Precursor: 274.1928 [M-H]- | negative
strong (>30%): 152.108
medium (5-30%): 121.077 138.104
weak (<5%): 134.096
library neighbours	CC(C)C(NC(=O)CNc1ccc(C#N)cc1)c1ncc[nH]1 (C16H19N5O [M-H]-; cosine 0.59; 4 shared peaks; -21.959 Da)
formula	C16H25N3O
smiles	CC(C)C(NC(=O)CC1CC2CCC1C2)c1ncc[nH]1
instrument	Bruker timsTOF Pro 2
collision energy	40 eV
ccs	173.4
